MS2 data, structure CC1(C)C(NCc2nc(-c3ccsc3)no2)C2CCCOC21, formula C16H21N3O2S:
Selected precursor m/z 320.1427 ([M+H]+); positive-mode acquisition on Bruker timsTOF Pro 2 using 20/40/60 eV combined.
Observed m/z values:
DOMINANT (30-100%): 83.0494 [C5H7O+]; 168.1389 [C10H18NO+]
INTERMEDIATE (5-30%): 77.0388 [C6H5+]; 86.0966 [C5H12N+]; 93.0703 [C7H9+]; 97.0652 [C6H9O+]; 124.1125 [C8H14N+]; 139.1121 [C9H15O+]; 320.1433 [C16H22N3O2S+]
MINOR (0-5%): 79.0548 [C6H7+]; 91.0546 [C7H7+]; 95.0859 [C7H11+]
